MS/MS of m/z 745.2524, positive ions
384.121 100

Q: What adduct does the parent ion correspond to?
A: [2M+Na]+
Q: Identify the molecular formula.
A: C22H19NO4
Q: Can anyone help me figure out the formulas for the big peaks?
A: 384.121 C22H19NNaO4+
Q: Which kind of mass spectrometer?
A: Bruker timsTOF Pro 2
Q: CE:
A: 40 eV
Q: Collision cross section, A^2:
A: 286.6
